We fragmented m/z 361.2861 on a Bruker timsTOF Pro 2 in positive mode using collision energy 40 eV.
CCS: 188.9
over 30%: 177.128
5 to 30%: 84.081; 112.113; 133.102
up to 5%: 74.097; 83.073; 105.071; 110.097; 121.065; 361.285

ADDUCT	[M+H]+
FRAGMENTS	177.128 C12H17O+, 133.102 C10H13+, 112.113 C7H14N+, 84.081 C5H10N+, 83.073 C5H9N+
DIAGNOSTIC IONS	84.081 = tetrahydropyridinium (piperidine type)
FORMULA	C22H36N2O2
RDBE	6
SMILES	CCN(CC)C1CCN(C(=O)C(C)Oc2cccc(C(C)(C)C)c2)CC1
